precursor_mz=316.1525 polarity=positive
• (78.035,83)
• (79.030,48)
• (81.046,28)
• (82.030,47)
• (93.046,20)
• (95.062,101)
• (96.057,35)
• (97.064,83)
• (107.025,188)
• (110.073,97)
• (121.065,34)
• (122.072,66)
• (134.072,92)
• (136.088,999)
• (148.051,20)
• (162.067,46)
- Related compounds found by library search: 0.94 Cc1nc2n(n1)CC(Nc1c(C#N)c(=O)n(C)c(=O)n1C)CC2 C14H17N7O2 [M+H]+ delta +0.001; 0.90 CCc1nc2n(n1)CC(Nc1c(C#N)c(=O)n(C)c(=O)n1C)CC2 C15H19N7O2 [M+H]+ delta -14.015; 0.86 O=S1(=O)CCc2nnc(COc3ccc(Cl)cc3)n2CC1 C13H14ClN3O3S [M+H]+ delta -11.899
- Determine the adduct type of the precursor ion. [M+H]+
- Give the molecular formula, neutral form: C14H17N7O2
- Which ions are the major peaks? 136.088 C7H10N3+; 107.025 C5H3N2O+; 95.062 C5H7N2+
- Any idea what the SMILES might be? Cc1nnc2n1CC(Nc1c(C#N)c(=O)n(C)c(=O)n1C)CC2
- MS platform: Bruker timsTOF Pro 2
- Which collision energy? 60 eV
- Collision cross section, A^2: 175.6
